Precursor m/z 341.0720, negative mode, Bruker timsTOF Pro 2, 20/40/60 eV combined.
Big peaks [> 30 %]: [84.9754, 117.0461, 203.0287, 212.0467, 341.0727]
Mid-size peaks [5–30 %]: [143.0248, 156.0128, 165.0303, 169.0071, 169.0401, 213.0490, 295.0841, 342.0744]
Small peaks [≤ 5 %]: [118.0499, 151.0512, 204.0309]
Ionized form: [M-H]-
What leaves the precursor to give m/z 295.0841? CH2S
Give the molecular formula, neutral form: C16H14N4O3S
Ring/double-bond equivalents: 12
Report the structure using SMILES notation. Cc1cc(C(=O)N2CSCC2C(=O)Nc2ccc(C#N)cc2)on1
